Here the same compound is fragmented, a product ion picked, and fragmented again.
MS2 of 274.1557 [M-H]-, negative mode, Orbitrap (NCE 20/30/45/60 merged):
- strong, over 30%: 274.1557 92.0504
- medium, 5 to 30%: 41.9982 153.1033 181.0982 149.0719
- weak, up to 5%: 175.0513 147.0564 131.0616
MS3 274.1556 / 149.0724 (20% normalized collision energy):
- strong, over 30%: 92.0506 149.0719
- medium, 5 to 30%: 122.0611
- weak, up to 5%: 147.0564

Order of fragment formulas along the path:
C15H20N3O2-, minus C7H11NO gives C8H9N2O-
FORMULA: C15H21N3O2
SMILES: Cc1ncccc1C(=O)NCC(=O)NC1CCCCC1
